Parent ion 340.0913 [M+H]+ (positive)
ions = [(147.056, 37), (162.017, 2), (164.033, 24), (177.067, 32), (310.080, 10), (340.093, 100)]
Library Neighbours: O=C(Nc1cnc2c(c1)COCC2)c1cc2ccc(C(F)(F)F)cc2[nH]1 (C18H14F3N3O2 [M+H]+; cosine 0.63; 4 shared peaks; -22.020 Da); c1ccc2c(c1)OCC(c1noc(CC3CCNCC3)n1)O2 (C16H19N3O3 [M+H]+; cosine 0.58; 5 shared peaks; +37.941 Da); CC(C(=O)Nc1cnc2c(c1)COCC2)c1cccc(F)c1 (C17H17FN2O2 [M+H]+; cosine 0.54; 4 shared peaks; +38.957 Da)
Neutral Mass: 339.0831
Formula: C15H12F3N3O3
Fragments: 310.080 C14H11F3N3O2+; 164.033 C6H5F3NO+
Neutral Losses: CH2O (formaldehyde) to 310.080
Smiles: O=C(Nc1cnc2c(c1)COCC2)c1ccc(OC(F)(F)F)cn1
Instrument: Bruker timsTOF Pro 2
Collision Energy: stepped 20/40/60 eV
Ccs: 177.3
